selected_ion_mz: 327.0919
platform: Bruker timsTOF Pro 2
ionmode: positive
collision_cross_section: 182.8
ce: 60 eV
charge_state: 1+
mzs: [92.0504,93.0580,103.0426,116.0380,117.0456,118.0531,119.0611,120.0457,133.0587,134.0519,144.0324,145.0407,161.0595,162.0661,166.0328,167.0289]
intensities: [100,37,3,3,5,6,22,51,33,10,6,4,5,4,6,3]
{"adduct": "[M+H]+", "precursor_ion": "C16H15N4O2S+", "formula": "C16H14N4O2S", "rdbe": "12", "groups": "amide, methoxy, benzene ring, pyridine", "smiles": "COc1cccc(-c2nsc(NC(=O)c3cccnc3C)n2)c1"}
